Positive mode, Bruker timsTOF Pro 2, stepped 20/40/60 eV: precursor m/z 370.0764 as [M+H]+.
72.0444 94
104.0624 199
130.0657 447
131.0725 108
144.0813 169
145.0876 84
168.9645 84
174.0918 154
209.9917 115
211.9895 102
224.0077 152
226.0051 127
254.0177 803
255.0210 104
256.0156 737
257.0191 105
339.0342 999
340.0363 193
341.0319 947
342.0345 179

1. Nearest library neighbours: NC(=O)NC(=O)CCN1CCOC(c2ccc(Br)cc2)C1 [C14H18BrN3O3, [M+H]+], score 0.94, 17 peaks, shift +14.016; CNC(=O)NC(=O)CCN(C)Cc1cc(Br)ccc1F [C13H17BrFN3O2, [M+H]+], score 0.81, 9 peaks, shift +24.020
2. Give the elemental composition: C15H20BrN3O3
3. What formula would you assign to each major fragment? 339.0342 C14H16BrN2O3+, 254.0177 C11H13BrNO+, 144.0813 C10H10N+, 130.0657 C9H8N+, 104.0624 C8H8+
4. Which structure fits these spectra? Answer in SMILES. c1(Br)cccc(C2CN(CCC(=O)NC(=O)NC)CCO2)c1
